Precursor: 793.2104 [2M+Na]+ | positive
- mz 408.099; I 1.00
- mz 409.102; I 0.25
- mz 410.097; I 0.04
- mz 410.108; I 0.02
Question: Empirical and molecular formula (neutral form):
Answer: C19H19N3O4S
Question: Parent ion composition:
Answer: C38H38N6NaO8S2+
Question: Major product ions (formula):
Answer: 408.099 C19H19N3NaO4S+
Question: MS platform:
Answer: Bruker timsTOF Pro 2
Question: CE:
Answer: 20 eV
Question: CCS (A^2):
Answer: 263.5
